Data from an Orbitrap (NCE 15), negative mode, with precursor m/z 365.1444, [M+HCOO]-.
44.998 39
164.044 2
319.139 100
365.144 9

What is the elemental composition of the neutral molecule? C13H19F3N4O2
Neutral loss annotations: CH2O2 (formic acid from the adduct) to 319.139
Proposed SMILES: C(=O)(Nc1cnn(CC(F)(F)F)c1)NC1CCOC(C)(C)C1
